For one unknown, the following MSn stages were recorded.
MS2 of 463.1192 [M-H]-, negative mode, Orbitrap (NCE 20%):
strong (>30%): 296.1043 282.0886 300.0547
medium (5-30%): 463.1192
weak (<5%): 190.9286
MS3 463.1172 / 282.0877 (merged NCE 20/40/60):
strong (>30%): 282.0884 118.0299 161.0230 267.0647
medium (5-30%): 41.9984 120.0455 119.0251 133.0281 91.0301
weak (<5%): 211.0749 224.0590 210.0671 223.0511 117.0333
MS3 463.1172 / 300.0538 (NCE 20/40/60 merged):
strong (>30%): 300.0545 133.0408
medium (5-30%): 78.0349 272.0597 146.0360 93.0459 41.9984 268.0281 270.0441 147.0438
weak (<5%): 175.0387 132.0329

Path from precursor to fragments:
C24H20ClN4O4-, minus C9H8ClNO gives C15H12N3O3-
1. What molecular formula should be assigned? C24H21ClN4O4
2. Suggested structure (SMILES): COc1ccc(Cn2c(=O)c3ncccc3n(CC(=O)NCc3ccccc3Cl)c2=O)cc1
